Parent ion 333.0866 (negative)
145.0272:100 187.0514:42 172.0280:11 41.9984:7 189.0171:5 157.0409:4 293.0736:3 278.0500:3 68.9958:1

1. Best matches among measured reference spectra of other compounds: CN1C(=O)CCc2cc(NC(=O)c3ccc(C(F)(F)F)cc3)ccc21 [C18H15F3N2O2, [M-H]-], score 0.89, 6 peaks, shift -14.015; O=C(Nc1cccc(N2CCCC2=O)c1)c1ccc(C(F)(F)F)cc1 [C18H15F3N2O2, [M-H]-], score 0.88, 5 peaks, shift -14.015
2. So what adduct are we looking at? [M-H]-
3. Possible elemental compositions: C9H20F2N4O3S2 (-1.8 ppm), C17H13F3N2O2 (+2.9 ppm), C9H12F2N8O4 (-3.2 ppm), C16H24Cl2OS (+4.1 ppm), C19H14N2O4 (-4.4 ppm); 51 CHNOPSFCl formulas within 5 ppm
4. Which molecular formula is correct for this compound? C17H13F3N2O2
5. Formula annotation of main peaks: 187.0514 C10H7N2O2-; 172.0280 C9H4N2O2-; 157.0409 C9H5N2O-; 145.0272 C7H4F3-; 41.9984 CNO-
6. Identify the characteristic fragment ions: 41.9984 = cyanate
7. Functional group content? amide, lactam, benzene ring, trifluoromethyl
8. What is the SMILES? CN1C(=O)Cc2cc(NC(=O)c3ccccc3C(F)(F)F)ccc21
9. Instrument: Orbitrap ID-X
10. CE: 60% (normalized)
